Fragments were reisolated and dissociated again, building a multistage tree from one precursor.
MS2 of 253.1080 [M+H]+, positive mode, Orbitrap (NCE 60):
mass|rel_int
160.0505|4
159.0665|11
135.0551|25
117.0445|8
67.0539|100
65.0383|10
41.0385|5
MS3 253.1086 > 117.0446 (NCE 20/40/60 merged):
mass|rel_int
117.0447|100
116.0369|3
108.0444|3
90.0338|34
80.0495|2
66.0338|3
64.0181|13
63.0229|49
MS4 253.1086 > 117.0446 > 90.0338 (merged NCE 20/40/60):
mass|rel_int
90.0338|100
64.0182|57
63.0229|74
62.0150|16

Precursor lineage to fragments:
C14H13N4O+ -(C7H8N2O)-> C7H5N2+ -(CHN)-> C6H4N+
Which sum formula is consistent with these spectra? C14H12N4O
Assigned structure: C1=CCC(c2nc(-c3nccc4[nH]ccc34)no2)C1
